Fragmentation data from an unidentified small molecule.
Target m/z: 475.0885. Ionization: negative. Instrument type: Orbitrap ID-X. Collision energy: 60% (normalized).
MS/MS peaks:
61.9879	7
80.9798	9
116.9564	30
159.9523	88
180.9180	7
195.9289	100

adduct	[M+HCOO]-
formula	C17H23ClN4O3S2
smiles	Cc1cc(NC(=O)C2CCN(S(=O)(=O)c3ccc(Cl)s3)CC2)n(C(C)C)n1
